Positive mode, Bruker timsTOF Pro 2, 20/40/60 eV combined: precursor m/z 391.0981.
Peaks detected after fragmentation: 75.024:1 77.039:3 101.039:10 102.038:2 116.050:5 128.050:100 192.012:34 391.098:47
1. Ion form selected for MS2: [M+H]+
2. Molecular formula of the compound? C19H14N6O2S
3. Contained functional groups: aniline nitrogen; nitrile; sulfonamide; benzene ring; pyridine
4. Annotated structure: N#Cc1ccc(Cn2cnc(NS(=O)(=O)c3cccc4cccnc34)n2)cc1
